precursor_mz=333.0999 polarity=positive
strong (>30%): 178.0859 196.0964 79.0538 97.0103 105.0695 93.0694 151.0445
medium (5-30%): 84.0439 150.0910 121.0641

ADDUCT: [M+H]+
FORMULA: C17H17ClN2O3
PRECURSOR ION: C17H18ClN2O3+
FRAGMENTS: 178.0859 C10H12NO2+; 105.0695 C8H9+; 93.0694 C7H9+; 84.0439 C4H6NO+; 79.0538 C6H7+
INSTRUMENT: Orbitrap ID-X
COLLISION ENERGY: 60% (normalized)
